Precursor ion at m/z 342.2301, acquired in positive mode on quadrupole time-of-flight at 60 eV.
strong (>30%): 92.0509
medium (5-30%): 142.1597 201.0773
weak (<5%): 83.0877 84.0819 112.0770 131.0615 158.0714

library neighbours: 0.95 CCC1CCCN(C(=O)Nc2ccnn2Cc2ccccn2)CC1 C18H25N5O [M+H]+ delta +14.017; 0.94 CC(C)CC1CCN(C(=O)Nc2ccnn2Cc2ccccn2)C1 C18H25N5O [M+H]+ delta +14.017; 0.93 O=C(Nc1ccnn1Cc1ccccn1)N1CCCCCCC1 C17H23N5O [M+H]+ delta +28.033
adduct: [M+H]+
formula: C19H27N5O
precursor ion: C19H28N5O+
rdbe: 9
smiles: CC(C)C1CCCN(C(=O)Nc2ccnn2Cc2ccccn2)CC1
name: 4-(propan-2-yl)-N-{1-[(pyridin-2-yl)methyl]-1H-pyrazol-5-yl}azepane-1-carboxamide
